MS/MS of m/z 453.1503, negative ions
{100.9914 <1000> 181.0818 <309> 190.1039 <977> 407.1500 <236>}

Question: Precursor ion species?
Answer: [M+HCOO]-
Question: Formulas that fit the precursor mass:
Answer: C14H24F4N2O7 (+0.3 ppm), C20H23ClF2N4O (-1.8 ppm), C14H31Cl2FN4O2S (-1.9 ppm), C16H26F5O4P (+7.9 ppm); 164 CHNOPSFCl formulas within 10 ppm
Question: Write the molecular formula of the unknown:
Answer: C20H23ClF2N4O
Question: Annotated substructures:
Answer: urea; benzene ring; pyrrolidine; pyrazole; aryl fluoride; aryl chloride
Question: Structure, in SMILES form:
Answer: O=C(NCC1(c2cccc(F)c2F)CCCC1)N1CCC(n2cc(Cl)cn2)C1
Question: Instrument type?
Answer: Bruker timsTOF Pro 2
Question: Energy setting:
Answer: stepped 20/40/60 eV
Question: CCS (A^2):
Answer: 199.4
